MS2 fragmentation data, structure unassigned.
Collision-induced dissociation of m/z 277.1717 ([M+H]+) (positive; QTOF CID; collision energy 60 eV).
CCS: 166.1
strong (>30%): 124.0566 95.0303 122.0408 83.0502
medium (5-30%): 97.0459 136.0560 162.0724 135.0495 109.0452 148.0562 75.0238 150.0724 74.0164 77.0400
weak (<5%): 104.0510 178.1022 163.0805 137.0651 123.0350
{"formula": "C16H21FN2O", "name": "N-[1-(4-fluorophenyl)piperidin-4-yl]-2-methylcyclopropane-1-carboxamide", "smiles": "CC1CC1C(=O)NC1CCN(c2ccc(F)cc2)CC1"}
